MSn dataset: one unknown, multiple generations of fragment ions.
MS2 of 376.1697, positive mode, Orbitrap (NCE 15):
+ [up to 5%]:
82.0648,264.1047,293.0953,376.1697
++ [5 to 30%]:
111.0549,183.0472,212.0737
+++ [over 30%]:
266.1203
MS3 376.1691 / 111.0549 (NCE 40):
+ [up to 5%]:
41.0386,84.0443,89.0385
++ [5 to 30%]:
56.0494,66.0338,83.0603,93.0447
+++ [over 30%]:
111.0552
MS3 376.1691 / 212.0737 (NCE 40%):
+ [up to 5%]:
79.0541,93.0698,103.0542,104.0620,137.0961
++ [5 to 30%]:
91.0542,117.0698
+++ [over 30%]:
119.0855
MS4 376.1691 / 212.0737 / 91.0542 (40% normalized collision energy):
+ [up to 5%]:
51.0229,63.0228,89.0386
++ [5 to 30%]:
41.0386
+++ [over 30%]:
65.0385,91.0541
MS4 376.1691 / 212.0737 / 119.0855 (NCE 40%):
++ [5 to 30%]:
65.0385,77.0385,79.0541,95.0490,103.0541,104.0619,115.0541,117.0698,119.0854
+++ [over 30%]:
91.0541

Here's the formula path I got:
C19H26N3O3S+, minus C14H19NO2S gives C5H7N2O+
C19H26N3O3S+, minus C9H12N2O gives C10H14NO2S+, minus CH3NO2S gives C9H11+
{"adduct": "[M+H]+", "formula": "C19H25N3O3S", "smiles": "Cc1cnc(OC2CCN(S(=O)(=O)c3c(C)cc(C)cc3C)CC2)nc1"}
